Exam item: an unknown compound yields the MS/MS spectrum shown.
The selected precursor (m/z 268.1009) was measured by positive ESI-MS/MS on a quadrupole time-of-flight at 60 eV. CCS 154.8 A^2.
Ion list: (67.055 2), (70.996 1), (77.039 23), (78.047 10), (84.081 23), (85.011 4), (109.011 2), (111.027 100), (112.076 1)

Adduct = [M+H]+
Formula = C13H17NO3S
Smiles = CC(C(=O)N1CCCC(C(=O)O)C1)c1cccs1
